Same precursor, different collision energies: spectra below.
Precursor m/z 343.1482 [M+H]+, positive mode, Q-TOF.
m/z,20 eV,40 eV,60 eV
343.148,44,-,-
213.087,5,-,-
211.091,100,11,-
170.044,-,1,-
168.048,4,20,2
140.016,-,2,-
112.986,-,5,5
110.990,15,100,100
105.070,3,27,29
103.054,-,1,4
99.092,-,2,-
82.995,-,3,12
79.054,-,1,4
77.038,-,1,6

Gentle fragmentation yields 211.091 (C10H15N2OS+) as the main ion, while stronger fragmentation makes 110.990 (C5H3OS+) the main ion.
Which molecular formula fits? C19H22N2O2S. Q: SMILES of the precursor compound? C1CCN(C(=O)c2ccsc2)CCN1C(=O)Cc1cccc(C)c1. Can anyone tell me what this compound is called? 2-(3-methylphenyl)-1-[4-(thiophene-3-carbonyl)-1,4-diazepan-1-yl]ethan-1-one.
